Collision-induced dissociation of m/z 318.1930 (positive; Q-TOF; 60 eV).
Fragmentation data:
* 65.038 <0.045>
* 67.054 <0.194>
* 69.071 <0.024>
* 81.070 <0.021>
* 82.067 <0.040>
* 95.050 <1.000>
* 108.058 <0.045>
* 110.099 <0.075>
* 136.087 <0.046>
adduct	[M+H]+
formula	C16H23N5O2
fragments	136.087 C7H10N3+, 95.050 C6H7O+, 67.054 C5H7+, 65.038 C5H5+
smiles	CC(NC(=O)CN1CCCC(Cn2cncn2)C1)c1ccco1
